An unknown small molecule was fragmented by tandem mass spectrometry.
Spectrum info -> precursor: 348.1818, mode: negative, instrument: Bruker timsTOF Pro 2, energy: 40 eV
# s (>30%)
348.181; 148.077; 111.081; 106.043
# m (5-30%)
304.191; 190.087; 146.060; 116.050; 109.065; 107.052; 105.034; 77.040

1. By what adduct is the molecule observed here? [M-H]-
2. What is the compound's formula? C19H27NO5
3. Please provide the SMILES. C1CC(CC2COCCN2Cc2cc(C(=O)O)ccc2OC)CCO1
